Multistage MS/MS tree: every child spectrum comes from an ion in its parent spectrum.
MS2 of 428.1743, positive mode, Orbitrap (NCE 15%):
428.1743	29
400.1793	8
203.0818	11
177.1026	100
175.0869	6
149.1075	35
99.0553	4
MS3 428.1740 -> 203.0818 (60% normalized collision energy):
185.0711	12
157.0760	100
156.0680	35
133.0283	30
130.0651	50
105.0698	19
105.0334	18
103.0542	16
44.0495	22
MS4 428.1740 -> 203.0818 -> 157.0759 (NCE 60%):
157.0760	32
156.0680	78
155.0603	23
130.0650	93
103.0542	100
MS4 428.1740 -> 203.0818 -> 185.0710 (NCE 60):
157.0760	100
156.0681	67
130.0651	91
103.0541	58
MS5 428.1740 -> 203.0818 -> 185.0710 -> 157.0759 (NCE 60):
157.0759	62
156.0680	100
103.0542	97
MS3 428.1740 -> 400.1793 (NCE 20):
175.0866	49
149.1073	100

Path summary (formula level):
C23H27ClN3O3+ -(C12H16ClNO)-> C11H11N2O2+ -(CH2O2)-> C10H9N2+
C23H27ClN3O3+ -(C12H16ClNO)-> C11H11N2O2+ -(H2O)-> C11H9N2O+ -(CO)-> C10H9N2+
C23H27ClN3O3+ -(CO)-> C22H27ClN3O2+
Which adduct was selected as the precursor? [M+H]+
Formula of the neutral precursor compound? C23H26ClN3O3
Proposed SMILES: O=C1NCCN(C(=O)NCC2(c3cccc(Cl)c3)CCOCC2)C1c1ccccc1
